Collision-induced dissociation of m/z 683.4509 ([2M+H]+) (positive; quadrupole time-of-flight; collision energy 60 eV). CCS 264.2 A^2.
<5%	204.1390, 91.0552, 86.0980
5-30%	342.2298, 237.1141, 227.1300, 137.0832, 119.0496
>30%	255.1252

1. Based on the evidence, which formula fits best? C19H27N5O
2. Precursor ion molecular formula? C38H55N10O2+
3. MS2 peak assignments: 342.2298 C19H28N5O+; 255.1252 C14H15N4O+; 227.1300 C13H15N4+; 137.0832 C6H9N4+; 119.0496 C8H7O+
4. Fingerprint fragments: 91.0552 = benzyl/tropylium
5. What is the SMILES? CCN(Cc1ccc(C(=O)N2CCC(c3nnc[nH]3)C2)cc1)C(C)C
6. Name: ethyl(propan-2-yl)({4-[3-(4H-1,2,4-triazol-3-yl)pyrrolidine-1-carbonyl]phenyl}methyl)amine
